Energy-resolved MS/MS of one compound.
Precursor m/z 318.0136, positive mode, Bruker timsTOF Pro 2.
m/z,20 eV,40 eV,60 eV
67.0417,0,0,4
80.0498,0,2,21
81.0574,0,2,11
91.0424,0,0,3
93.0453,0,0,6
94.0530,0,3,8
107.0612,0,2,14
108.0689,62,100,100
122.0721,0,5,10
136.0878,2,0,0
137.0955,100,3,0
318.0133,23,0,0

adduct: [M+H]+
fragments: 108.0689 C6H8N2+, 107.0612 C6H7N2+, 80.0498 C5H6N+
formula: C11H12ClN3O2S2
smiles: CN(C)c1ncccc1NS(=O)(=O)c1ccc(Cl)s1
